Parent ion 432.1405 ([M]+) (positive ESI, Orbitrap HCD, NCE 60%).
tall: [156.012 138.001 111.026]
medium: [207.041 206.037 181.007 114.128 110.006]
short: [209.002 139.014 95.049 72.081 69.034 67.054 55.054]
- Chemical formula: C21H26N3O3S2+
- Parent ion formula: C21H26N3O3S2+
- Resolved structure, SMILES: CCC1CCCCN1C(=O)C[N+]1=C2C=CSC2C(=O)N(CCc2cccs2)C1=O
